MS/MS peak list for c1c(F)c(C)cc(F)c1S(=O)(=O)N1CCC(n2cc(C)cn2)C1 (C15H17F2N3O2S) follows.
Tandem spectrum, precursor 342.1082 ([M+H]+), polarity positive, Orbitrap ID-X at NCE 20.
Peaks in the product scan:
342.108 1.00 (C15H18F2N3O2S+), 260.055 0.11 (C11H12F2NO2S+), 214.064 0.05 (C8H12N3O2S+), 190.997 0.06 (C7H5F2O2S+), 83.060 0.03 (C4H7N2+)
